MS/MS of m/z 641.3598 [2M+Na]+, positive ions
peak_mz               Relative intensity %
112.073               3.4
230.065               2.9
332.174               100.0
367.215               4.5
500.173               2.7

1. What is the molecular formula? C16H24FN3O2
2. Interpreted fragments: 332.174 C16H24FN3NaO2+; 112.073 C4H11NNaO+
3. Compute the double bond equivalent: 6
4. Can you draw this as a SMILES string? CCC(CO)NC(=O)NC1CCCN(c2cccc(F)c2)C1
5. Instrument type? Bruker timsTOF Pro 2
6. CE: stepped 20/40/60 eV
7. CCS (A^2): 236.4
